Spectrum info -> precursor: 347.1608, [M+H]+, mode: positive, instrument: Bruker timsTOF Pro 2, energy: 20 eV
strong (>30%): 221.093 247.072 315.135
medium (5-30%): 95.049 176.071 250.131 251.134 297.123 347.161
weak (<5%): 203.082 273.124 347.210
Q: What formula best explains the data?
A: C18H22N2O5
Q: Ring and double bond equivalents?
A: 9
Q: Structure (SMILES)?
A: COC1(CC(=O)NC2CCc3cc(C(=O)O)ccc3NC2=O)CCC1
Q: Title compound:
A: 3-[2-(1-methoxycyclobutyl)acetamido]-2-oxo-2,3,4,5-tetrahydro-1H-1-benzazepine-7-carboxylic acid
